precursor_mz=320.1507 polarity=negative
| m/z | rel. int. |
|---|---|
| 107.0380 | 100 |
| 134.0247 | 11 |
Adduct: [M-H]-
Candidate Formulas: C17H23NO5 (+1.1 ppm), C10H20F5N5O (-2.6 ppm), C10H21ClFN9 (-4.0 ppm), C7H22ClF2N9O (-7.5 ppm), C21H23NS (+8.9 ppm); 27 CHNOPSFCl formulas within 10 ppm
Formula: C17H23NO5
Fragments: 134.0247 C7H4NO2-, 107.0380 C6H5NO-
Smiles: CC(C)Oc1ccc(C(=O)O)cc1NC(=O)CC1CCCCO1
Instrument: Bruker timsTOF Pro 2
Collision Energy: 60 eV
Ccs: 184.7
